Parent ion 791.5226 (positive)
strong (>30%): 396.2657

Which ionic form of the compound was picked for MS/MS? [2M+H]+. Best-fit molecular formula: C24H33N3O2. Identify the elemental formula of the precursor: C48H67N6O4+. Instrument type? Bruker timsTOF Pro 2. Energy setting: 20 eV. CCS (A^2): 291.7.
